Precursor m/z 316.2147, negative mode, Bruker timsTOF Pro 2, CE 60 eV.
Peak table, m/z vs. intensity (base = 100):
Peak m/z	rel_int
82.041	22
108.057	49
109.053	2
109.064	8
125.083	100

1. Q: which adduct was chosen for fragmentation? [M-H]-
2. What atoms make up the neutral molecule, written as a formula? C17H27N5O
3. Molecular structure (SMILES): Cc1nnc(C(C)NC(=O)NCC2C3CC4CC(C3)CC2C4)[nH]1
